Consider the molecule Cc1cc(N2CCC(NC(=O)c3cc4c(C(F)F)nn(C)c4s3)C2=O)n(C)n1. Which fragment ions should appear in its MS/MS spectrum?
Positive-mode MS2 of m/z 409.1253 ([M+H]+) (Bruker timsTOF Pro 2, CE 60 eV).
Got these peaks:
80.0498	5
81.0451	3
83.0608	8
95.0609	13
96.0686	12
97.0763	5
107.0607	5
110.0062	3
124.0875	100
138.0671	4
145.9879	4
150.1035	10
152.1192	3
187.0146	6
201.0300	4
215.0096	43
Ion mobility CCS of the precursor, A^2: 202.3
